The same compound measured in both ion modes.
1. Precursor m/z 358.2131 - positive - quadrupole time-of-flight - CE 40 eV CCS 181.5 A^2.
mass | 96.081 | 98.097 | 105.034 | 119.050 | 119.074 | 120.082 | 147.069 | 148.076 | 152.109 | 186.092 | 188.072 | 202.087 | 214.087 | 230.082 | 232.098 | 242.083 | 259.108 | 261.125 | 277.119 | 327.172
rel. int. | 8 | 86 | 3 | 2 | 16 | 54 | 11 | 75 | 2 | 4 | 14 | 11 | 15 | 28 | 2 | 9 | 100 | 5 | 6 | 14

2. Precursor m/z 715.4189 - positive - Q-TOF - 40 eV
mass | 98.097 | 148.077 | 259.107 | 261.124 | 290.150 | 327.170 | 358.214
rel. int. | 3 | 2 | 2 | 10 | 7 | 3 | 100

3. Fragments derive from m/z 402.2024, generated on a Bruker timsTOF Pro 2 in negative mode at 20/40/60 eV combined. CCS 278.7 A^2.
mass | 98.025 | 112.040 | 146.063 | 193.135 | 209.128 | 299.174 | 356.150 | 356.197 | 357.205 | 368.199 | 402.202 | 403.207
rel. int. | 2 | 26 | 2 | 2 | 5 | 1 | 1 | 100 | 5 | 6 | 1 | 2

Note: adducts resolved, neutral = 357.2058 from 358.2131 as [M+H]+, 357.2058 from 715.4189 as [2M+H]+, 357.2042 from 402.2024 as [M+HCOO]-.
formula	C20H27N3O3
fragments	from the [M+H]+ precursor, 259.108 C14H15N2O3+, 230.082 C13H12NO3+, 148.076 C9H10NO+, 120.082 C8H10N+, 98.097 C6H12N+
smiles	CNC(=O)c1ccc(CN(C)C(=O)C2CC(=O)N(C3CCCC3)C2)cc1
